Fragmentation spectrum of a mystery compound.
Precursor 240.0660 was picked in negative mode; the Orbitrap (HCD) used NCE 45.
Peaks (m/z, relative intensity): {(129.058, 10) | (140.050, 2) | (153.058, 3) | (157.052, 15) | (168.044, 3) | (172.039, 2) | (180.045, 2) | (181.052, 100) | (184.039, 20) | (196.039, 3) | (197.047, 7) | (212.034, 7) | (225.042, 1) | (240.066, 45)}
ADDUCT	[M-H]-
FORMULA	C14H11NO3
SMILES	COC(=O)c1cc(O)c2[nH]c3ccccc3c2c1
NAME	Clausine E
